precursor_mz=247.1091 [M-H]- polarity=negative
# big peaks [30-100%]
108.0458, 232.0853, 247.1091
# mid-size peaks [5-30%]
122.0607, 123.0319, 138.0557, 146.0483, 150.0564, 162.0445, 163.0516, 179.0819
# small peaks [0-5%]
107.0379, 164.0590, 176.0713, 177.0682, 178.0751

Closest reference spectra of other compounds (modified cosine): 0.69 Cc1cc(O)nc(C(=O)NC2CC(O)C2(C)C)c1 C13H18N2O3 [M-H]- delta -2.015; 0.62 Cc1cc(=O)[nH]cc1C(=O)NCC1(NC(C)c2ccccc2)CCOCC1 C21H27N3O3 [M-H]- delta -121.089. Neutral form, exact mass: 248.1161. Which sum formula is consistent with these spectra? C13H16N2O3. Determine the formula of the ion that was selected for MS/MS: C13H15N2O3-. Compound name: 6-(3-cyclopropyl-3-hydroxyazetidine-1-carbonyl)-4-methylpyridin-2-ol. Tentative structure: C(=O)(c1cc(C)cc(O)n1)N1CC(O)(C2CC2)C1. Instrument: Bruker timsTOF Pro 2. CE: stepped 20/40/60 eV. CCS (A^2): 159.0.
